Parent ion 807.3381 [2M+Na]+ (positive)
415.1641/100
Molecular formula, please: C23H24N2O4
MS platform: Bruker timsTOF Pro 2
Energy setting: 20/40/60 eV combined
Collision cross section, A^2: 279.9
